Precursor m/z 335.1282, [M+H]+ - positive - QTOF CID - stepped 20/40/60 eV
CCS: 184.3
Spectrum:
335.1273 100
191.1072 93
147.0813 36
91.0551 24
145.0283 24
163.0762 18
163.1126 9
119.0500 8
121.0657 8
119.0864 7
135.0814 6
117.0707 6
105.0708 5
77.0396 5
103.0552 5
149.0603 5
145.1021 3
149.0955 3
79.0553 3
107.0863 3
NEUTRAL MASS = 334.1197
PRECURSOR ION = C16H20ClN4O2+
FRAGMENTS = 191.1072 C12H15O2+; 147.0813 C10H11O+; 91.0551 C7H7+
DIAGNOSTIC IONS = 91.0551 = benzyl/tropylium
FORMULA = C16H19ClN4O2
RDBE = 9
GROUPS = aniline nitrogen, benzene ring, pyrimidine, aryl chloride
NAME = 5-chloro-N4-[(5-ethoxy-2-methyl-2,3-dihydro-1-benzofuran-6-yl)methyl]pyrimidine-4,6-diamine
SMILES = CCOc1cc2c(cc1CNc1ncnc(N)c1Cl)OC(C)C2
